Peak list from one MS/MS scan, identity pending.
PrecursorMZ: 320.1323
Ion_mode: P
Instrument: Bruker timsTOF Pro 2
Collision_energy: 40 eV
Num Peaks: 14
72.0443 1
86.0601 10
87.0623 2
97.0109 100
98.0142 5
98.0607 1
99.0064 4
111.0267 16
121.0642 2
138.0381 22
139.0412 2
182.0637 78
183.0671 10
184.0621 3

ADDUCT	[M+H]+
NEUTRAL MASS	319.1242
PRECURSOR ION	C17H22NO3S+
FRAGMENTS	182.0637 C9H12NOS+; 138.0381 C7H8NS+; 111.0267 C6H7S+; 97.0109 C5H5S+; 86.0601 C4H8NO+
FORMULA	C17H21NO3S
RDBE	8
GROUPS	amide, morpholine, furan, thiophene
SMILES	CCc1ccc(C2COCCN2C(=O)CCc2ccsc2)o1
